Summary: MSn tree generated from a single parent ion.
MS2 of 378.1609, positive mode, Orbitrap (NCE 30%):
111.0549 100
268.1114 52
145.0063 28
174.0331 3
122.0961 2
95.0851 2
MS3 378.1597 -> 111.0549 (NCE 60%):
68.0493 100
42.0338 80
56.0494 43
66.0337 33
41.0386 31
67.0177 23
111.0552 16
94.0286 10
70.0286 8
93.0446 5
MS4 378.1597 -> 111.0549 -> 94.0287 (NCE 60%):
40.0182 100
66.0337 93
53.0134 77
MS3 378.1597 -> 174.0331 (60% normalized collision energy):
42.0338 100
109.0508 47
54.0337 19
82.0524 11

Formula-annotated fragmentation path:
C17H24N5O3S+ -(C12H17N3O2S)-> C5H7N2O+ -(H3N)-> C5H4NO+
C17H24N5O3S+ -(C12H16N2O)-> C5H8N3O2S+
ADDUCT: [M+H]+
FORMULA: C17H23N5O3S
SMILES: Cc1ccnc(OCC23CCCC2CN(S(=O)(=O)c2cnn(C)c2)C3)n1
